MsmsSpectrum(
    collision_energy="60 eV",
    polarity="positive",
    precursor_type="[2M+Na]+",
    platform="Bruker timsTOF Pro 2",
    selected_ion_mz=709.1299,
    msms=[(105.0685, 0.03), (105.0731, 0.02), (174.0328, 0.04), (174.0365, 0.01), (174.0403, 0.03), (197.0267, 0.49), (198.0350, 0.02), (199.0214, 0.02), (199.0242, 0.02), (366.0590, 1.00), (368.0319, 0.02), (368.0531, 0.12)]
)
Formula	C18H17NO2S2
Fragments	366.0590 C18H17NNaO2S2+
Smiles	Cc1cccc(CS(=O)(=O)Cc2csc(-c3ccccc3)n2)c1
